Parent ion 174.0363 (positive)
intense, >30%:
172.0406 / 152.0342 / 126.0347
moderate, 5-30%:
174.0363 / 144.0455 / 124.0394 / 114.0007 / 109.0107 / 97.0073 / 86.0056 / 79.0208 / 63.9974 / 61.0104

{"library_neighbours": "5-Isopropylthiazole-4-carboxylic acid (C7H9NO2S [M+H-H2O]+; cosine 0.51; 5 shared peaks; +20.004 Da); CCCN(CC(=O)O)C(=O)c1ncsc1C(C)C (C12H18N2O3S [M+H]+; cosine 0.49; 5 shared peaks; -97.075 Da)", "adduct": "[M+H]+", "formula": "C7H5F2NO2", "instrument": "Orbitrap ID-X", "collision_energy": "NCE 45%"}
